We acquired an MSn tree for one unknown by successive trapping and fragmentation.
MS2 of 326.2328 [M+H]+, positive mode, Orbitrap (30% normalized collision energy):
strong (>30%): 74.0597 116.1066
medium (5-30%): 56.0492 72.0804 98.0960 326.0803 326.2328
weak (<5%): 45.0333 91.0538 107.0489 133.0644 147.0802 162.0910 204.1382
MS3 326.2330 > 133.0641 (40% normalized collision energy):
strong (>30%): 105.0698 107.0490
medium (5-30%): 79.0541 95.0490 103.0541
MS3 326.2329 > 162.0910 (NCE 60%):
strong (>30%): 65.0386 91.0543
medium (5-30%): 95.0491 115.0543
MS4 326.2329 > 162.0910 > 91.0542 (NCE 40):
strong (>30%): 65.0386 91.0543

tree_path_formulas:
C18H32NO4+ -(C9H23NO3)-> C9H9O+
C18H32NO4+ -(C8H20O3)-> C10H12NO+ -(C3H5NO)-> C7H7+
{"formula": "C18H31NO4", "class": "Benzylethers", "name": "Bisoprolol", "smiles": "CC(C)NCC(O)COc1ccc(COCCOC(C)C)cc1"}
